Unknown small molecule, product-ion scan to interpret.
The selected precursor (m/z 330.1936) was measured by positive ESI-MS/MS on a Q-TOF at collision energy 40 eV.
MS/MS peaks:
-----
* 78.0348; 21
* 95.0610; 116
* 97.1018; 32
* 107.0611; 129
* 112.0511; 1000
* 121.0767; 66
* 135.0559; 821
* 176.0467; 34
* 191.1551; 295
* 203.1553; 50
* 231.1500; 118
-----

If [M+H]+ is correct, the neutral compound is 330.1936 - 1.0073 = 329.1863 Da.
Even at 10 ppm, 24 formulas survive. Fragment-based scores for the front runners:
C14H24FN5O3 0.0 ppm, 94%
C15H28N3O3P -1.5 ppm, 94%
C16H28ClN3O2 -2.1 ppm, 61%
C17H23N5O2 +3.5 ppm, 99%
C14H27N5O2S -6.8 ppm, 94%
Best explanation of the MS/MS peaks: C17H23N5O2 (+3.5 ppm, RDBE 9).
Fragment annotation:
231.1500 C14H19N2O+, loss of C3H5N3O
191.1551 C12H19N2+, loss of C5H5N3O2
135.0559 C7H7N2O+, loss of C10H17N3O
112.0511 C4H6N3O+, loss of C13H18N2O
107.0611 C6H7N2+, loss of C11H17N3O2
Fragment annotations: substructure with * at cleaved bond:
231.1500 *CC(=O)N(CC1CCCCC1)c1ccccn1
191.1551 *N(CC1CCCCC1)c1ccccn1
112.0511 *Cn1ncn(C)c1=O
107.0611 *CN(*)c1ccccn1
Record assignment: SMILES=C1CCCC(CN(C(=O)Cn2ncn(C)c2=O)c2ccccn2)C1; formula=C17H23N5O2
